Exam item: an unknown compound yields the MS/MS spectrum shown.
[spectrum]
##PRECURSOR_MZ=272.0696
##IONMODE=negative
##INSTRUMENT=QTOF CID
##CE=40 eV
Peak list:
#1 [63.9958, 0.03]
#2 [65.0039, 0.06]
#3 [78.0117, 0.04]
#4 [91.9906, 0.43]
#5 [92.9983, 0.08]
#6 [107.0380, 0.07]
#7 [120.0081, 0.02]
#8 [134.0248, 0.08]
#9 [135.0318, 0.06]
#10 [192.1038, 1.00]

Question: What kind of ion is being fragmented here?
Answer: [M-H]-
Question: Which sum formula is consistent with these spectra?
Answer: C12H16ClNO4
Question: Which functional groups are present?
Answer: carboxylic acid, amide, furan, aryl chloride
Question: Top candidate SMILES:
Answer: c1cc(Cl)oc1C(=O)N(CC(=O)O)CC(C)(C)C
